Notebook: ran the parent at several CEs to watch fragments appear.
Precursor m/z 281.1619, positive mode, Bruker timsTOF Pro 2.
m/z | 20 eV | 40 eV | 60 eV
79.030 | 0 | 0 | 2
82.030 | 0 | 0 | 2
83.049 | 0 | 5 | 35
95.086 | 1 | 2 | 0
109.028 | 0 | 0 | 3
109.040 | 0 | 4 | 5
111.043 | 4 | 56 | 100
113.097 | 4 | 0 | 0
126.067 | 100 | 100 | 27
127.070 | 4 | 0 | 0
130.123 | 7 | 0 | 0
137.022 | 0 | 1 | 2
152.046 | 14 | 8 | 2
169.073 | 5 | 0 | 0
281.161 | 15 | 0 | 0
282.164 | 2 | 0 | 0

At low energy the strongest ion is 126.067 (C5H8N3O+), but at high energy 111.043 (C6H7O2+) outgrows it.
1. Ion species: [M+H]+
2. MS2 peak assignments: 152.046 C6H6N3O2+; 126.067 C5H8N3O+; 111.043 C6H7O2+; 83.049 C5H7O+
3. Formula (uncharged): C13H20N4O3
4. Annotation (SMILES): COc1cncnc1NC(=O)NC(C)C1CCOCC1
